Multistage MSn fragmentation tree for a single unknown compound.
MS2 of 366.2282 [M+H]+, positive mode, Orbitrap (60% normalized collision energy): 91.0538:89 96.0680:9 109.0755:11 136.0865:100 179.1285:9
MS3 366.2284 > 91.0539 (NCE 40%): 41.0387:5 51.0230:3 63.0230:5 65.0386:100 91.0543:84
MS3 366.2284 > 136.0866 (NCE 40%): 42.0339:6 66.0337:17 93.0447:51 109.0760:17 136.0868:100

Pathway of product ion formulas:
C21H28N5O+ -(C14H21N5O)-> C7H7+
C21H28N5O+ -(C14H18N2O)-> C7H10N3+
Q: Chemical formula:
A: C21H27N5O
Q: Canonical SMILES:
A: C1CN(c2nccnc2C)CCN1C(=O)NC(CCC=C)c1ccccc1
